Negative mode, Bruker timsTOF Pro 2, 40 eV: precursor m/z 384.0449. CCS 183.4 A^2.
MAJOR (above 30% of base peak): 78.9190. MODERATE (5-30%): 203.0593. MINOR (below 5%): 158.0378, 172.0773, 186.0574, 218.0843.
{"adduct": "[M-H]-", "neutral_mass": "385.0525", "formula": "C16H20BrNO5", "fragments": "203.0593 C11H9NO3-, 172.0773 C11H10NO-, 78.9190 Br-", "diagnostic_ions": "78.9190 = bromide", "rdbe": "7", "groups": "carboxylic acid, amide, methoxy, benzene ring, pyrrolidine, aryl bromide", "smiles": "CCCOc1c(Br)cc(C(=O)N2CCCC2C(=O)O)cc1OC"}
